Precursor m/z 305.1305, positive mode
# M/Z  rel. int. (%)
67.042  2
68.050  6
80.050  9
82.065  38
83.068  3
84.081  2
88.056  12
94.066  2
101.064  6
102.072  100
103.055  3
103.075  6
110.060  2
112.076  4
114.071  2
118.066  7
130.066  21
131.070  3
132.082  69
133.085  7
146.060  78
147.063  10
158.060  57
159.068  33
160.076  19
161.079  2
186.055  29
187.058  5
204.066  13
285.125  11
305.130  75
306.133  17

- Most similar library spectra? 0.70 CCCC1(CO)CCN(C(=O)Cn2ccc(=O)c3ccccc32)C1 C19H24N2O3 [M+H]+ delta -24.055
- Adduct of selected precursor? [M+H]+
- MolecularFormula: C16H17FN2O3
- Precursor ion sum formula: C16H18FN2O3+
- MS2 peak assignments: 186.055 C11H8NO2+, 159.068 C10H9NO+, 158.060 C10H8NO+, 146.060 C9H8NO+, 132.082 C6H11FNO+, 130.066 C6H9FNO+, 102.072 C5H9FN+, 82.065 C5H8N+
- Putative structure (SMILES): c1ccc2c(c1)c(=O)ccn2CC(=O)N1CC(F)CC1CO
- Instrument: Bruker timsTOF Pro 2
- Collision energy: 40 eV
- CCS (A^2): 167.9
